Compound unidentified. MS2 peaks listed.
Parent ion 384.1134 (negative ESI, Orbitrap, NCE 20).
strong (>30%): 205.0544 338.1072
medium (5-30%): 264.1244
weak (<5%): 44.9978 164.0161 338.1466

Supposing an [M+HCOO]- ion, M works out to 384.1134 - 44.9982 = 339.1152 Da.
How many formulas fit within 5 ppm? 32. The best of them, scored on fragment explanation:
C17H17N5OS -0.5 ppm, 99%
C16H19ClFN3O2 +0.6 ppm, 99%
C11H16F3N5O4 -0.7 ppm, 99%
C12H17F4N5S +3.3 ppm, 99%
C12H12F3N9 -4.7 ppm, 99%
Fragment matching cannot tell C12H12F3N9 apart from C17H17N5OS; the correct formula is C17H17N5OS (-0.5 ppm, RDBE 12).
Interpreting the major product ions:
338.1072 C17H16N5OS-, loss of formic acid from the adduct (CH2O2)
205.0544 C9H9N4S-, loss of C9H9NO3
Which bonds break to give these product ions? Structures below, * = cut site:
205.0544 *Sc1nnc(-c2cccnc2)n1CC
It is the C17H17N5OS compound drawn as CCn1c(SCC(=O)Nc2ccccc2)nnc1-c1cccnc1.
